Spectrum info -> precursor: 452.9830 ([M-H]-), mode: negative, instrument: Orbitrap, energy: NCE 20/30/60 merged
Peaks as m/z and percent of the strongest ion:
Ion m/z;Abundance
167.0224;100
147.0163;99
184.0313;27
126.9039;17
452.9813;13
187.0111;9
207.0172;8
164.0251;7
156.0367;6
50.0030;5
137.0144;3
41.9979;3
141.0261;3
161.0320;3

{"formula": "C14H11F4IN4O", "fragments": "167.0224 C5H3F4N2-; 147.0163 C5H2F3N2-; 126.9039 I-", "smiles": "O=C(Cn1nc(C(F)F)cc1C(F)F)NN=Cc1cccc(I)c1"}
